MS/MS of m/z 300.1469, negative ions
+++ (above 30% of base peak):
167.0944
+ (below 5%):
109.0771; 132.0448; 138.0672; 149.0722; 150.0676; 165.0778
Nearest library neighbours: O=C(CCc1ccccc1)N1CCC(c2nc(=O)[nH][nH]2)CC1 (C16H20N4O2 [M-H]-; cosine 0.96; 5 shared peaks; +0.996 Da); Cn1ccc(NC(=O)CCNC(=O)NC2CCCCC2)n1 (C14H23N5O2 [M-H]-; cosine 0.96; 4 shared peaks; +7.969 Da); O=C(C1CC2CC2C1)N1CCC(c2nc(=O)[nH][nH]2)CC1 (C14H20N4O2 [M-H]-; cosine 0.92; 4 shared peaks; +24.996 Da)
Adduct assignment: [M-H]-
Formulas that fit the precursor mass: C15H19N5O2 (+1.0 ppm), C15H27NOS2 (+2.6 ppm), C10H19F4N5O (+5.3 ppm), C9H24ClN5O4 (+8.3 ppm), C11H25ClFN3O3 (-8.9 ppm); 23 CHNOPSFCl formulas within 10 ppm
Formula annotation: C15H19N5O2
Identify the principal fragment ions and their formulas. 167.0944 C7H11N4O-; 150.0676 C7H8N3O-
Anyone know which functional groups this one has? amide; pyridine; piperidine
SMILES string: O=C(CCc1ccccn1)N1CCC(c2nc(=O)[nH][nH]2)CC1
Instrument: Bruker timsTOF Pro 2
Which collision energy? 40 eV
Collision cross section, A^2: 170.1
